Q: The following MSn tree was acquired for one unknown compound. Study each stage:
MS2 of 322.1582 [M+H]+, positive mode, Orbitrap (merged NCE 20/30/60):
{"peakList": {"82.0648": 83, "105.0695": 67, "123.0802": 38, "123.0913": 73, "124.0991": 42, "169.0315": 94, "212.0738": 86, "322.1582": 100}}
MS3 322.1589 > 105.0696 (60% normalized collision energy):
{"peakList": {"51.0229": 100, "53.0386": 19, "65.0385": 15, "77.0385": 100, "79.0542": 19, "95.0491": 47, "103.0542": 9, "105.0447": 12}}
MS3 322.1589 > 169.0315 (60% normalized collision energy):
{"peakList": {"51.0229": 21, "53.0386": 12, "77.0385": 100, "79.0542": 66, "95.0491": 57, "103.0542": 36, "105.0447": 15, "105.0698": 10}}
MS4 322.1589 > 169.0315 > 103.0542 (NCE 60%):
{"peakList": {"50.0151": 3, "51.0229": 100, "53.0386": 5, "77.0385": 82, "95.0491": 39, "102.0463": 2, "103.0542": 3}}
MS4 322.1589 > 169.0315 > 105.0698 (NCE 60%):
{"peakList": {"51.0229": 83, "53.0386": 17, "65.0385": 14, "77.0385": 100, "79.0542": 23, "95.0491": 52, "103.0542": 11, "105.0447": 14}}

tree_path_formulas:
C16H24N3O2S+ -(C8H15N3O2S)-> C8H9+
C16H24N3O2S+ -(C8H15N3)-> C8H9O2S+ -(H2O2S)-> C8H7+
C16H24N3O2S+ -(C8H15N3)-> C8H9O2S+ -(O2S)-> C8H9+
Which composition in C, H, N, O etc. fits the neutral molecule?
C16H23N3O2S
Best-matching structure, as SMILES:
Cc1ccc(C)c(S(=O)(=O)N(C)Cc2c(C)nn(C)c2C)c1
